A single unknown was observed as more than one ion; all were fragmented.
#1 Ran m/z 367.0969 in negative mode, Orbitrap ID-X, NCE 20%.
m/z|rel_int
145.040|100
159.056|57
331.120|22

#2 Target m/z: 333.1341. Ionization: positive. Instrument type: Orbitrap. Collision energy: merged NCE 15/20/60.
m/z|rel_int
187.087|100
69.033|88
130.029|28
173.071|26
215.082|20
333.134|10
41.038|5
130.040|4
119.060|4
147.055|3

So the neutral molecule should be 332.1275 from 367.0969 as [M+Cl]-; 332.1268 from 333.1341 as [M+H]+.
Question: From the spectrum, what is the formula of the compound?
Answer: C19H16N4O2
Question: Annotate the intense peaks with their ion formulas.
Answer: from the [M+Cl]- precursor, 331.120 C19H15N4O2-, 159.056 C9H7N2O-, 145.040 C8H5N2O-
Question: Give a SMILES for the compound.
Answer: CC(Cc1nc(-c2ccccc2)no1)NC(=O)c1cccc(C#N)c1
Question: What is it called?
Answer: 3-cyano-N-[1-(3-phenyl-1,2,4-oxadiazol-5-yl)propan-2-yl]benzamide
